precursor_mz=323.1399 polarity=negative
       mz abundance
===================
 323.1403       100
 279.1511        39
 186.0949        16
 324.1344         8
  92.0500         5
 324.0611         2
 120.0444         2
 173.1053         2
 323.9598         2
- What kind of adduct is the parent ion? [M-H]-
- Formula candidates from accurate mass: C19H20N2O3 (-0.7 ppm), C16H24ClF3O (+1.2 ppm), C14H23F3N2OS (-3.5 ppm); 43 CHNOPSFCl formulas within 10 ppm
- Identify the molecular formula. C19H20N2O3
- MS2 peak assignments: 279.1511 C18H19N2O-, 186.0949 C12H12NO-, 92.0500 C6H6N-
- Tentative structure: O=C(O)c1ccc(C(=O)N2CCCC(Nc3ccccc3)C2)cc1
- Name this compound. 4-[3-(phenylamino)piperidine-1-carbonyl]benzoic acid
- Which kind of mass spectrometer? Bruker timsTOF Pro 2
- Collision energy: stepped 20/40/60 eV
- Collision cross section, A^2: 207.8
